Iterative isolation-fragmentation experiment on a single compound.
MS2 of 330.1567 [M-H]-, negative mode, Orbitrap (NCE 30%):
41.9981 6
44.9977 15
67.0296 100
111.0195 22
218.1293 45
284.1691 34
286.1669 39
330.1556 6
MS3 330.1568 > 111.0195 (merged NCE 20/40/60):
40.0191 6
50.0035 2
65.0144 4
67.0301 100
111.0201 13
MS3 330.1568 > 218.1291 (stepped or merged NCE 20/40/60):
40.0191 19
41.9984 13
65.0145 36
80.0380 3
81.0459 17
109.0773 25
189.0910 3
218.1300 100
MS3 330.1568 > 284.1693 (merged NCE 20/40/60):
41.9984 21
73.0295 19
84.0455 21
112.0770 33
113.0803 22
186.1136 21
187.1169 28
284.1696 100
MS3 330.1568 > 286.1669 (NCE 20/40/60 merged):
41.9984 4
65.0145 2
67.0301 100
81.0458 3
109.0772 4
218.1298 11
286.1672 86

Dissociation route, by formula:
C16H20N5O3- -(C12H17N3O)-> C4H3N2O2-
C16H20N5O3- -(C4H4N2O2)-> C12H16N3O-
C16H20N5O3- -(CO2)-> C15H20N5O-
Formula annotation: C16H21N5O3
Tentative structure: CCCc1cc(C(=O)N2CCC(n3cc(C(=O)O)cn3)CC2)n[nH]1
